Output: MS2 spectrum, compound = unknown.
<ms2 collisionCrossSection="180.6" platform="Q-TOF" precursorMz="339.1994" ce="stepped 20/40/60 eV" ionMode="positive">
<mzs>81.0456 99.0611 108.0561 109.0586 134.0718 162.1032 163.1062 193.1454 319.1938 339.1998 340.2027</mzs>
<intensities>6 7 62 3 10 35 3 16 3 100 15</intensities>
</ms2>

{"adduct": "[M+H]+", "neutral_mass": "338.1918", "precursor_ion": "C17H25F2N4O+", "fragments": "134.0718 C7H8N3+; 108.0561 C5H6N3+; 99.0611 C6H8F+", "formula": "C17H24F2N4O", "rdbe": "7", "groups": "amide; aniline nitrogen; piperidine", "smiles": "C1(N(C)C(=O)C2CCCC(F)(F)C2)CCN(c2cccnn2)CC1", "name": "3,3-difluoro-N-methyl-N-[1-(pyridazin-3-yl)piperidin-4-yl]cyclohexane-1-carboxamide"}
